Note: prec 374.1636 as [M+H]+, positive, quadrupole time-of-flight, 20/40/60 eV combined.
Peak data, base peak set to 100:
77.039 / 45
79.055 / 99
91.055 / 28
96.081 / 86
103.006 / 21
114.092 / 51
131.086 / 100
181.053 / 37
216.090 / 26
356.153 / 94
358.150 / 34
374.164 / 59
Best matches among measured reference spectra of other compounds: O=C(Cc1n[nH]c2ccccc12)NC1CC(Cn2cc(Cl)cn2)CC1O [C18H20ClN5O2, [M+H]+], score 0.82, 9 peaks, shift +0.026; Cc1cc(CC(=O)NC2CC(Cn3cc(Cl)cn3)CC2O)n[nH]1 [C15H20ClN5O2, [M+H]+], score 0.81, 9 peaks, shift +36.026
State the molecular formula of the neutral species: C20H24ClN3O2
Ion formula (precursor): C20H25ClN3O2+
Formula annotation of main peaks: 356.153 C20H23ClN3O+, 131.086 C10H11+, 114.092 C6H12NO+, 96.081 C6H10N+, 79.055 C6H7+
Which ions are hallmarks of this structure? 91.055 = benzyl/tropylium, 77.039 = phenyl
What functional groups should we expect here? amide, alcohol, benzene ring, pyrazole, aryl chloride
Compound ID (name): rac-N-[(1R,2R)-4-[(4-chloro-1H-pyrazol-1-yl)methyl]-2-hydroxycyclopentyl]-2-(3-cyclopropylphenyl)acetamide
Proposed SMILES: O=C(Cc1cccc(C2CC2)c1)NC1CC(Cn2cc(Cl)cn2)CC1O
